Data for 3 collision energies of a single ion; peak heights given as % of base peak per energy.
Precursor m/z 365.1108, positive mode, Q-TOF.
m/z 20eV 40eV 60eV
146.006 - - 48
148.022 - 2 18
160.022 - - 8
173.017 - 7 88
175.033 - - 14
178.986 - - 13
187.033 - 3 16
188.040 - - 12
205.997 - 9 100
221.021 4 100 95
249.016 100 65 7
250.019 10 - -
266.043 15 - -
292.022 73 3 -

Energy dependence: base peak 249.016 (C11H9N2OS2+) at low CE -> 205.997 (C9H6N2S2+) at high CE.
Identify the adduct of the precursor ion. [M+H]+
So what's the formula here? C16H20N4O2S2
2D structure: CC(C)(C)NC(=O)NC(=O)CSc1ncnc2sc3c(c12)CCC3
